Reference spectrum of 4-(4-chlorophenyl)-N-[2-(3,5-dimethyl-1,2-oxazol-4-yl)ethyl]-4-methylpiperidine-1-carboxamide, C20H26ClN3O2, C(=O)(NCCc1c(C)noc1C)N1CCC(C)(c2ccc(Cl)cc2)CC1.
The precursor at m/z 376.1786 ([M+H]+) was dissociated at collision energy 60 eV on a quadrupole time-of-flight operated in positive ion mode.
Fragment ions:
abundant, >30%: [115.0547; 116.0623; 125.0156; 129.0703; 130.0781; 137.0158; 143.0855; 151.0312]
Ion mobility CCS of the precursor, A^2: 185.7
